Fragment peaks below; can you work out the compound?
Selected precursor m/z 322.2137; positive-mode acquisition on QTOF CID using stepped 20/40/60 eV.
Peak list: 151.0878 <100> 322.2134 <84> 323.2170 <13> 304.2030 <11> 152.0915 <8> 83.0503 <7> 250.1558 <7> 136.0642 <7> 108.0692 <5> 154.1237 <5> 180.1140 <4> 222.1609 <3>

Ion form [M+H]+; neutral M computed as 322.2137 - 1.0073 = 321.2064.
Mass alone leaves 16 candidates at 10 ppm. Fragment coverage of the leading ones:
C17H27N3O3 +3.7 ppm, 88%
C11H28N7O2P +6.9 ppm, 27%
C10H24FN9O2 +8.5 ppm, 27%
C14H29ClFN5 -9.7 ppm, 70%
Alternative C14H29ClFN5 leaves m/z 304.2030 unexplained; C17H27N3O3 annotates it as C17H26N3O2+.
C17H27N3O3 was retained as the molecular formula: +3.7 ppm, RDBE 6, best fragment agreement.
The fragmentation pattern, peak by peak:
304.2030 C17H26N3O2+, loss of water (H2O)
250.1558 C13H20N3O2+, loss of C4H8O
180.1140 C9H14N3O+, loss of C8H14O2
154.1237 C9H16NO+, loss of C8H12N2O2
151.0878 C8H11N2O+, loss of C9H17NO2
136.0642 C7H8N2O+, loss of C10H20NO2
108.0692 C6H8N2+, loss of C11H20NO3
83.0503 C5H7O+, loss of C12H21N3O2
Bond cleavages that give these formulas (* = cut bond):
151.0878 *C(=O)c1cc(C(C)(C)C)n[nH]1
83.0503 *CC1(*)CCOC1
What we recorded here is 9-(3-tert-butyl-1H-pyrazole-5-carbonyl)-7,7-dimethyl-2,6-dioxa-9-azaspiro[4.5]decane, with formula C17H27N3O3 and SMILES CC1(C)CN(C(=O)c2cc(C(C)(C)C)n[nH]2)CC2(CCOC2)O1.
